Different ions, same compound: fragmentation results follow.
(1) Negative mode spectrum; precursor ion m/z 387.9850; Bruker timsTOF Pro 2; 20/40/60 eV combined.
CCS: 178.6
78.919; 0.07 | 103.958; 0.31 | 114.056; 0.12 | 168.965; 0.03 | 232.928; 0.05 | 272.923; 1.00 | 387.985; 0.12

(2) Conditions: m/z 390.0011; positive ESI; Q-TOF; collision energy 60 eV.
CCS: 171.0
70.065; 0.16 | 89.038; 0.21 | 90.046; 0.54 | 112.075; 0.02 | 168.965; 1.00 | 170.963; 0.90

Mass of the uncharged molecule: 388.9923 from 387.9850 as [M-H]-, 388.9938 from 390.0011 as [M+H]+.
1. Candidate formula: C14H16BrNO5S
2. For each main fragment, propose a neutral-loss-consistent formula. from the [M-H]- precursor, 272.923 C9H6BrO3S-; 232.928 C7H6BrO2S-; 114.056 C5H8NO2-; 103.958 C2O3S-; 78.919 Br-
3. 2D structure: C(=O)(CS(=O)(=O)Cc1ccc(Br)cc1)N1CCCC1C(=O)O
